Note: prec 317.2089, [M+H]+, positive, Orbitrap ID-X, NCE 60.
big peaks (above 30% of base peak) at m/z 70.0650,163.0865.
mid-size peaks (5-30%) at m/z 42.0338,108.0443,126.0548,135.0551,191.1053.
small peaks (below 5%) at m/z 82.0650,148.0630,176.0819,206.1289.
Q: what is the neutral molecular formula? C16H24N6O. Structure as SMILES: n1nc(C)n(CC)c1CN1CCN(c2cncc(OC)c2)CC1. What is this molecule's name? 1-[(4-ethyl-5-methyl-4H-1,2,4-triazol-3-yl)methyl]-4-(5-methoxypyridin-3-yl)piperazine.
